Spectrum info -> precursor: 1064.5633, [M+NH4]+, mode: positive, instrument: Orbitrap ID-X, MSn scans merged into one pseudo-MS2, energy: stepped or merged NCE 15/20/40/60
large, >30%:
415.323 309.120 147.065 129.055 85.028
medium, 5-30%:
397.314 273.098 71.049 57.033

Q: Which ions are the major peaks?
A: 415.323 C27H43O3+, 309.120 C12H21O9+, 147.065 C6H11O4+, 129.055 C6H9O3+, 85.028 C4H5O2+, 71.049 C4H7O+, 57.033 C3H5O+
Q: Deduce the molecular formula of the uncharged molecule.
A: C51H82O22
Q: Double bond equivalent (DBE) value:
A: 11
Q: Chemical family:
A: Lipids and lipid-like molecules > Steroids and steroid derivatives
Q: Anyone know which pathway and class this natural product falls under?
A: Terpenoids; Steroids
Q: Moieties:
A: alcohol; glycoside; steroid-type tetracycle
Q: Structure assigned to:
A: Zingiberen newsaponin
Q: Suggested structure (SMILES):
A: CC1CCC2(OC1)OC1CC3C4CC=C5CC(OC6OC(CO)C(OC7OC(CO)C(O)C(OC8OC(CO)C(O)C(O)C8O)C7O)C(O)C6OC6OC(C)C(O)C(O)C6O)CCC5(C)C4CCC3(C)C1C2C
Q: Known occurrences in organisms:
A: Balanites aegyptiaca, Dioscorea zingiberensis, among others
